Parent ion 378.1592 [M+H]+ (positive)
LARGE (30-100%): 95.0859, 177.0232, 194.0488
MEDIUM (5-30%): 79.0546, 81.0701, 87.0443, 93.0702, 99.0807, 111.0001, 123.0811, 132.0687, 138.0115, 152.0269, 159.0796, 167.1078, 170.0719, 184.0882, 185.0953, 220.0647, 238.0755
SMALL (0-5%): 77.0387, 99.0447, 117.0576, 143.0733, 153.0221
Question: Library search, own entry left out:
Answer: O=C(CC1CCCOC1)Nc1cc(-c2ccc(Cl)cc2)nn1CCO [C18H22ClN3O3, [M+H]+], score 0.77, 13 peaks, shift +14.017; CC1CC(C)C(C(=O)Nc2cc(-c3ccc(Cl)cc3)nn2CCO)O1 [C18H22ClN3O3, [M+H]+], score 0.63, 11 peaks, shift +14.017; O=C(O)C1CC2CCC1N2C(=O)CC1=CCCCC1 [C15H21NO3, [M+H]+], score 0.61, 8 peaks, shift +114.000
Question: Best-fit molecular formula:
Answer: C19H24ClN3O3
Question: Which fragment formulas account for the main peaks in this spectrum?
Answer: 194.0488 C9H9ClN3+; 177.0232 C9H6ClN2+; 95.0859 C7H11+
Question: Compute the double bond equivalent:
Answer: 9
Question: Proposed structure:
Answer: O=C(CC1(O)CCCCC1)Nc1cc(-c2ccc(Cl)cc2)nn1CCO
Question: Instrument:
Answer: Bruker timsTOF Pro 2
Question: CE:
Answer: 60 eV
Question: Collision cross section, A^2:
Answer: 186.1
